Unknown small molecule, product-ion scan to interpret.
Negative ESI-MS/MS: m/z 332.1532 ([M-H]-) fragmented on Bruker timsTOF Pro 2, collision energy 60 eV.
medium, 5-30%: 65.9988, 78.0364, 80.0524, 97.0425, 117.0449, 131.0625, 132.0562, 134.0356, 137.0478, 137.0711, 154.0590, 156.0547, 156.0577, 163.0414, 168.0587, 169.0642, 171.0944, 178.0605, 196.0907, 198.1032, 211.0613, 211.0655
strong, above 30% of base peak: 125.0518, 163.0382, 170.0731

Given [M-H]-, one obtains M = 332.1532 + 1.0073 = 333.1605 Da.
formula_candidates=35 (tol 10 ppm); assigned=C16H20FN5O2; error=+1.1 ppm; rdbe=9
MS2 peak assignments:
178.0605 C8H8N3O2-, loss of C8H11FN2
163.0382 C7H5N3O2-, loss of C9H14FN2
134.0356 C6H4N3O-, loss of C10H15FN2O
132.0562 C7H6N3-, loss of C9H13FN2O2
125.0518 C6H6FN2-, loss of C10H13N3O2
117.0449 C7H5N2-, loss of C9H14FN3O2
Answer: C16H20FN5O2, Cc1cnc(NC2CCN(c3cc(=O)n(C)c(=O)n3C)C2)c(F)c1
